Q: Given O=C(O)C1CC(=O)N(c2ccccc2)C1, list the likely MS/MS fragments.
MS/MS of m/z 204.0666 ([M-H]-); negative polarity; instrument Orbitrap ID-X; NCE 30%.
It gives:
tall [over 30%] at m/z 99.0087 / 160.0766.
medium [5 to 30%] at m/z 55.0187 / 67.0187 / 92.0504 / 174.0559 / 204.0662.
short [up to 5%] at m/z 146.0611.
